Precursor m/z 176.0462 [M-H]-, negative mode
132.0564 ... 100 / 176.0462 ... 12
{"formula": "C8H7N3O2", "fragments": "132.0564 C7H6N3-", "neutral_losses": "CO2 (carbon dioxide) to 132.0564", "smiles": "Cc1c(C(=O)O)cnc2ccnn12", "instrument": "Orbitrap ID-X", "collision_energy": "15% (normalized)"}
